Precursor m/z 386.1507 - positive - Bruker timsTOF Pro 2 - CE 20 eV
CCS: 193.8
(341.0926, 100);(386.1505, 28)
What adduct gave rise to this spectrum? [M+H]+. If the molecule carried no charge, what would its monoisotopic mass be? 385.1426. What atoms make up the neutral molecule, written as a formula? C23H19N3O3. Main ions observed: 341.0926 C21H13N2O3+. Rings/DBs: 16. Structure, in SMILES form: CN(C)C(=O)c1ccccc1NC(=O)c1cc(-c2ccco2)nc2ccccc12. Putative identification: N-[2-(dimethylcarbamoyl)phenyl]-2-(furan-2-yl)quinoline-4-carboxamide.
